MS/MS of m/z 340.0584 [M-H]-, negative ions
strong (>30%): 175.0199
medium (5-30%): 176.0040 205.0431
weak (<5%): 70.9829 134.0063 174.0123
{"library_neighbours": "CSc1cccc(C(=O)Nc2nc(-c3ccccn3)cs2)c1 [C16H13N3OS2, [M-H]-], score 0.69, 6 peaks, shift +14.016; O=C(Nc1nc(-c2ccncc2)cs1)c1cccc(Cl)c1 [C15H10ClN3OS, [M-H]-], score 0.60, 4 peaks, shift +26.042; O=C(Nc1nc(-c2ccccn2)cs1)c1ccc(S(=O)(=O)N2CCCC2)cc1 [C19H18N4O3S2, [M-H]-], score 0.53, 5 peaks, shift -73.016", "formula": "C17H15N3OS2", "smiles": "CCSc1ccc(C(=O)Nc2nc(-c3cccnc3)cs2)cc1", "instrument": "Orbitrap ID-X", "collision_energy": "60% (normalized)"}
